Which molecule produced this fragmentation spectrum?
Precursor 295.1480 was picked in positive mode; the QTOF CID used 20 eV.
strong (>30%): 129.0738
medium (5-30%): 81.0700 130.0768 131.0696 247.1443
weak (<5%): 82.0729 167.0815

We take [M+H]+, so the intact neutral weighs 295.1480 - 1.0073 = 294.1407 Da.
Of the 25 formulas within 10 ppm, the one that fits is C15H22N2O2S (+1.8 ppm, RDBE 6).
Taking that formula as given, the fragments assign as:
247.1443 C14H19N2O2+, loss of methanethiol (CH4S)
129.0738 C7H13S+, loss of C8H10N2O2
81.0700 C6H9+, loss of C9H14N2O2S
Fragment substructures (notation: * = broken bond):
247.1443 *C1CCCCC1NC(=O)c1onc2c1CCCC2
129.0738 *C1CCCCC1SC
81.0700 *C1CCCCC1*
Spectrum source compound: CSC1CCCCC1NC(=O)c1onc2c1CCCC2, C15H22N2O2S.
